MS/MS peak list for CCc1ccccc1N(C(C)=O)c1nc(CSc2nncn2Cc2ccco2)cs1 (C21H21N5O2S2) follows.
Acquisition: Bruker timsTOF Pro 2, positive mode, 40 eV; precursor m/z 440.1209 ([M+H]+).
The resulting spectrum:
Product m/z:
81.0337 128.0168 132.0812 184.0998 217.0801 219.0773 259.0904 297.1062
INTENSITY:
26 23 8 14 100 6 12 15
assignment:
[C5H5O+] - [C9H10N+] - [C12H13N2S+] - [C14H15N2OS+] -
Ion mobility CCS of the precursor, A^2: 197.1
